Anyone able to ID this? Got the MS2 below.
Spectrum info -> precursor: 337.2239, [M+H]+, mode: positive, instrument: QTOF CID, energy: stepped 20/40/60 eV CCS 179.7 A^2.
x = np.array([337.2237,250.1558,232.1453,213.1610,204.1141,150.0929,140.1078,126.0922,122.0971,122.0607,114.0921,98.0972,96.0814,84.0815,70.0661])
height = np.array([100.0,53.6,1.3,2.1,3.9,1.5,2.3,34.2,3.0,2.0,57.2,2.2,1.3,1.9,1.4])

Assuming [M+H]+, what neutral mass results? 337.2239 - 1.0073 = 336.2166 Da.
Neutral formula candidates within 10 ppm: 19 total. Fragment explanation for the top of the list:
C17H28N4O3 +1.4 ppm, 100%
C14H29FN4O4 -2.0 ppm, 100%
C10H25FN10O2 +6.0 ppm, 99%
C13H24N10O +9.4 ppm, 99%
Both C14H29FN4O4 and C17H28N4O3 rationalize the MS/MS pattern to the same extent, and the correct formula is C17H28N4O3 (+1.4 ppm, RDBE 6).
Subformula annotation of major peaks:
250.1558 C13H20N3O2+, loss of morpholine (C4H9NO)
204.1141 C11H14N3O+, loss of C6H15NO2
126.0922 C7H12NO+, loss of C10H17N3O2
122.0971 C8H12N+, loss of C9H17N3O3
114.0921 C6H12NO+, loss of C11H17N3O2
Substructure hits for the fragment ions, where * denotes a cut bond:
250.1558 *CCN1CCCC(O)(Cc2nc(C3CC3)no2)C1
204.1141 *N1CCCC(*)(Cc2nc(C3CC3)no2)C1
114.0921 *CCN1CCOCC1
ID: OC1(Cc2nc(C3CC3)no2)CCCN(CCN2CCOCC2)C1  FORMULA: C17H28N4O3
